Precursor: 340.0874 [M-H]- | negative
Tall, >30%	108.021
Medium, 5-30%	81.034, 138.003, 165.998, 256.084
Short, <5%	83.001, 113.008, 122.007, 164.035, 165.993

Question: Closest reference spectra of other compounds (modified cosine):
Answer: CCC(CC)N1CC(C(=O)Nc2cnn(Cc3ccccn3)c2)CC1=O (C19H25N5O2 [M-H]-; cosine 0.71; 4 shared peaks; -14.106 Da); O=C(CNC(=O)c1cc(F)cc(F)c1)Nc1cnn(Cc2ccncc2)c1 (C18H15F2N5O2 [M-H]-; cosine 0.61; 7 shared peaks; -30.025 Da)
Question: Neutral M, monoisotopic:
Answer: 341.0946
Question: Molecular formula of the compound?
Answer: C16H15N5O2S
Question: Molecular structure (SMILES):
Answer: O=C(CNC(=O)c1ccsc1)Nc1cnn(Cc2ccncc2)c1
Question: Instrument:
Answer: Bruker timsTOF Pro 2
Question: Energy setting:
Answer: 40 eV
Question: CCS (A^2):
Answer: 189.3
